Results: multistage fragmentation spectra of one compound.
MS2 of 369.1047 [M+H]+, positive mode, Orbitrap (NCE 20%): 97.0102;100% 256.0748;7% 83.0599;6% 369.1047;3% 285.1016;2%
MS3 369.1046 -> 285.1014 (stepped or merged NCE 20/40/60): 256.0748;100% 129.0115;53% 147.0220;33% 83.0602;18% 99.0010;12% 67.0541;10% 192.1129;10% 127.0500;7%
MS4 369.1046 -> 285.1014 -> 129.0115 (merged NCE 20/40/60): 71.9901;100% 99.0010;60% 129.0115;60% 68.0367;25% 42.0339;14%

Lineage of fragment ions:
C15H21N4O3S2+ -(C4H4S)-> C11H17N4O3S+ -(C7H12N2O2)-> C4H5N2OS+
Predicted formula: C15H20N4O3S2. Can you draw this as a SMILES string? S(=O)(=O)(c1nccn1C)C1CCN(C(=O)NCc2cccs2)CC1.
